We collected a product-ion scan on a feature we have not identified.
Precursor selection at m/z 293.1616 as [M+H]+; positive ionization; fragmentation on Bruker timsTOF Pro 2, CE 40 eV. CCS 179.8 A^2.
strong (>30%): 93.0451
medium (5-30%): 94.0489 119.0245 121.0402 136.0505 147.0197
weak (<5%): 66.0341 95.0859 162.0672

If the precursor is [M+H]+, then M = 293.1616 - 1.0073 = 292.1543 Da.
Got 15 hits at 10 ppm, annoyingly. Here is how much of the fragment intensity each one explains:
C14H20N4O3 +2.7 ppm, 100%
C12H17FN8 -5.8 ppm, 92%
C14H20F4N2 -6.6 ppm, 78%
m/z 147.0197 cannot arise from C12H17FN8, but from C14H20N4O3 it is readily C7H3N2O2+.
Fragments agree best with C14H20N4O3, which has 7 rings plus double bonds and a +2.7 ppm error.
Reading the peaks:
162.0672 C8H8N3O+, loss of C6H13NO2
147.0197 C7H3N2O2+, loss of C7H18N2O
136.0505 C6H6N3O+, loss of C8H15NO2
121.0402 C6H5N2O+, loss of C8H16N2O2
119.0245 C6H3N2O+, loss of C8H18N2O2
93.0451 C5H5N2+, loss of C9H16N2O3
66.0341 C4H4N+, loss of C10H17N3O3
Substructures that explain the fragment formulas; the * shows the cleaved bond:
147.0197 *C(=O)Nc1ccc(C(*)=O)nc1
136.0505 *Nc1ccc(C(N)=O)nc1
121.0402 *c1ccc(C(N)=O)nc1
119.0245 *c1ccc(C(N)=O)nc1
Identified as CC1(C)CC(NC(=O)Nc2ccc(C(N)=O)nc2)CCO1 (molecular formula C14H20N4O3).
